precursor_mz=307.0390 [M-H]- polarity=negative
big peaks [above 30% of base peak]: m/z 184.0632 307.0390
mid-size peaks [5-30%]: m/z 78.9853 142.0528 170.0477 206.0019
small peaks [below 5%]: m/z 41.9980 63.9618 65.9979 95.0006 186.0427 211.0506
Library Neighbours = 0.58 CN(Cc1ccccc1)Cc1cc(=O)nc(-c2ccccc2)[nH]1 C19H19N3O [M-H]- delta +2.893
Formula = C13H12N2O5S
Diagnostic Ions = 41.9980 = cyanate
Smiles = COC(=O)c1c(S(C)(=O)=O)[nH]c(-c2ccccc2)nc1=O
Instrument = Orbitrap ID-X
Collision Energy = stepped or merged NCE 20/45/60
